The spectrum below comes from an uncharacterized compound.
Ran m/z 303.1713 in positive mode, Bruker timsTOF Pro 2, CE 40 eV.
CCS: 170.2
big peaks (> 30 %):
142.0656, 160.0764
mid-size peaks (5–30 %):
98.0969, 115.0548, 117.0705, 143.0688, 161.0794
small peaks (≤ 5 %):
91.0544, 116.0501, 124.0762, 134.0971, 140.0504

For [M+H]+ the neutral molecule weighs 303.1713 - 1.0073 = 302.1640.
With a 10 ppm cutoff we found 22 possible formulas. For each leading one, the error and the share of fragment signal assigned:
C8H24FN6O3P +2.9 ppm, 90%
C17H22N2O3 +3.2 ppm, 93%
C15H19FN6 -5.0 ppm, 61%
C11H23N6O2P +6.7 ppm, 21%
Highest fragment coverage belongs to C17H22N2O3, which deviates by +3.2 ppm and has RDBE 8.
Interpretation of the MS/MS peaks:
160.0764 C10H10NO+, loss of C7H13NO2
142.0656 C10H8N+, loss of C7H15NO3
140.0504 C10H6N+, loss of C7H17NO3
117.0705 C9H9+, loss of C8H14N2O3
115.0548 C9H7+, loss of C8H16N2O3
98.0969 C6H12N+, loss of C11H11NO3
Structural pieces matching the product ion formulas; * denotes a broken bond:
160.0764 *C(=O)N1CCc2ccccc2C1
117.0705 *CCc1ccccc1C*
115.0548 *CCc1ccccc1C*
98.0969 *N1CCCC(*)(C)C1
Final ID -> N1(C(=O)N2CCCC(C)(C(=O)O)C2)CCc2ccccc2C1 | C17H22N2O3
Closely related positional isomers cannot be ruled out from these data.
